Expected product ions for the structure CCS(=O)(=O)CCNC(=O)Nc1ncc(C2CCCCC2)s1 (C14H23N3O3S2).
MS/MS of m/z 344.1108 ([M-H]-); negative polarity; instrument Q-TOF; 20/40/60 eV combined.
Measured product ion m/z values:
344.113 0.36, 250.103 0.04, 224.087 0.07, 181.081 1.00, 147.092 0.02, 97.995 0.32, 93.002 0.15, 63.963 0.03
